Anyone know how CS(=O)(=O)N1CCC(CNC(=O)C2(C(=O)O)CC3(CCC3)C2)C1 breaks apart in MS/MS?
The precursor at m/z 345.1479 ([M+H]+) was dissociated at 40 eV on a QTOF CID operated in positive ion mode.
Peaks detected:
strong (>30%): 93.071 [C7H9+] 77.039 [C6H5+] 91.055 [C7H7+] 162.059 [C6H12NO2S+]
medium (5-30%): 84.081 [C5H10N+] 121.066 [C8H9O+] 108.012 [C2H6NO2S+] 160.044 [C6H10NO2S+] 299.142 [C14H23N2O3S+] 179.086 127.088 [C6H11N2O+] 82.066 [C5H8N+]
weak (<5%): 150.093 [C9H12NO+] 83.073 [C5H9N+] 79.055 [C6H7+] 95.087 [C7H11+]
